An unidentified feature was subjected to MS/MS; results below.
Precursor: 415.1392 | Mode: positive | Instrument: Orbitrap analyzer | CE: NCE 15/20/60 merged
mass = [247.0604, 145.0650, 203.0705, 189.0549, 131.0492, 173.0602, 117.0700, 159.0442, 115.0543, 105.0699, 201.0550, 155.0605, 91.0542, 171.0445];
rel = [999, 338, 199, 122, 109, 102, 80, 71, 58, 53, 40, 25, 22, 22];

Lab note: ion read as [M+H]+, so M = 415.1392 - 1.0073 = 414.1319 Da.
Within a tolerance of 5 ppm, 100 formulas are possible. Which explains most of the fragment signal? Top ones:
C18H19ClN8O2 -0.1 ppm, 100%
C17H19N8O3P +0.4 ppm, 100%
C15H22N6O6S -0.6 ppm, 100%
C22H22O8 +1.1 ppm, 99%
Coverage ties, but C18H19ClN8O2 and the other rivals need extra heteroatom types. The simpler C22H22O8 is right (+1.1 ppm; RDBE 12).
How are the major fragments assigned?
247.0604 C13H11O5+, loss of C9H12O3
203.0705 C12H11O3+, loss of C10H12O5
189.0549 C11H9O3+, loss of C11H14O5
173.0602 C11H9O2+, loss of C11H14O6
159.0442 C10H7O2+, loss of C12H16O6
145.0650 C10H9O+, loss of C12H14O7
131.0492 C9H7O+, loss of C13H16O7
Structural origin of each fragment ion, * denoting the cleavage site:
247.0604 *C1c2cc3c(c(O)c2CC2COC(=O)C21)OCO3
Which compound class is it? Lignan lactones
This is beta-Peltatin (C22H22O8): c1(OC)cc(C2c3cc4c(c(O)c3CC3COC(=O)C32)OCO4)cc(OC)c1OC
